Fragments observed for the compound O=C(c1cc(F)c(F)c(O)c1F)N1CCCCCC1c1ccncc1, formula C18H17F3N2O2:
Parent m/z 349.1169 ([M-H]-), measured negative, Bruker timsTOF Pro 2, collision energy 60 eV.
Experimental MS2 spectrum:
# 5–30 %
97.998 [C5F2-], 125.993, 126.999 [C6HF2O-], 128.008 [C6H2F2O-], 147.007 [C6H2F3O-], 259.032 [C13H5F2N2O2-]
# > 30 %
118.003 [C5HF3-], 145.999 [C6HF3O-]
Collision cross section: 178.7
